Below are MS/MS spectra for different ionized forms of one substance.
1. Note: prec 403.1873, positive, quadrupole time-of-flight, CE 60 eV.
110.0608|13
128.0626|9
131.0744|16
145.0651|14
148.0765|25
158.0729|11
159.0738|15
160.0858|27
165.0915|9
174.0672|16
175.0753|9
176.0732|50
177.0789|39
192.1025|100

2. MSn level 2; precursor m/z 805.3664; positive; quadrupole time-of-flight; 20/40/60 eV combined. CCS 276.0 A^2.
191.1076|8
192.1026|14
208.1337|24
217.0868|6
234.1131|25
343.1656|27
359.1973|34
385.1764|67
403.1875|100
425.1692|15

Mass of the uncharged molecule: 402.1800 from 403.1873 as [M+H]+; 402.1796 from 805.3664 as [2M+H]+.
Q: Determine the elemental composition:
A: C21H26N2O6
Q: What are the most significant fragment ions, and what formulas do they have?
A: from the [M+H]+ precursor, 192.1025 C11H14NO2+, 177.0789 C10H11NO2+, 174.0672 C11H10O2+, 148.0765 C9H10NO+, 131.0744 C9H9N+
Q: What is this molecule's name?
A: 2-{2-[3-(3,5-dimethyl-1,2-oxazol-4-yl)propanoyl]-6,7-dimethoxy-1,2,3,4-tetrahydroisoquinolin-1-yl}acetic acid
Q: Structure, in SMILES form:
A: COc1cc2c(cc1OC)C(CC(=O)O)N(C(=O)CCc1c(C)noc1C)CC2
